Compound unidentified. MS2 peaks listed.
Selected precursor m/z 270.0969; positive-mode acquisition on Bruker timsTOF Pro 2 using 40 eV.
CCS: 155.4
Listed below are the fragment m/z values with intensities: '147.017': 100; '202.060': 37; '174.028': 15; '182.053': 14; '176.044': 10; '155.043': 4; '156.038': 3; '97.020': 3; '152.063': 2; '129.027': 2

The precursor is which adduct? [M+H]+. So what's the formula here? C11H10F3N5. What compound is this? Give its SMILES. FC(F)(F)c1ccnc(N2CC(n3cccn3)C2)n1.
